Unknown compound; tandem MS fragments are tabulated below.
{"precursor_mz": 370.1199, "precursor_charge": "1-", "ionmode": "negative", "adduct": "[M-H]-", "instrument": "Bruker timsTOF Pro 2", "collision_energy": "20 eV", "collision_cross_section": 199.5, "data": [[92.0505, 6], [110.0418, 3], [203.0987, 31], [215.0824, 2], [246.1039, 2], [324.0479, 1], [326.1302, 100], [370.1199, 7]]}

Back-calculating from [M-H]-, 370.1199 + 1.0073 yields a neutral mass of 371.1272 Da.
Elemental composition C19H18FN3O4 (-2.6 ppm, RDBE 12), picked from 95 formulas within 10 ppm.
Can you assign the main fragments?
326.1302 C18H17FN3O2-, loss of carbon dioxide (CO2)
203.0987 C12H12FN2-, loss of C7H5NO4
92.0505 C6H6N-, loss of C13H11FN2O4
Product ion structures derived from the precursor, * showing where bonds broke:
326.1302 *c1ccc(CNC(=O)c2cnn(-c3ccc(F)cc3)c2C(C)C)o1
203.0987 *c1cnn(-c2ccc(F)cc2)c1C(C)C
Identified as CC(C)c1c(C(=O)NCc2ccc(C(=O)O)o2)cnn1-c1ccc(F)cc1 (molecular formula C19H18FN3O4).
